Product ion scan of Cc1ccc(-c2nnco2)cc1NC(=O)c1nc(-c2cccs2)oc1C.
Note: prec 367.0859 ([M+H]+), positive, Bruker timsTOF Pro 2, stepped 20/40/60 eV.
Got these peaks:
192.012 (100), 122.006 (69), 164.017 (20), 150.001 (18), 367.087 (12), 339.091 (12), 94.995 (9), 194.009 (6)
Collision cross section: 191.9
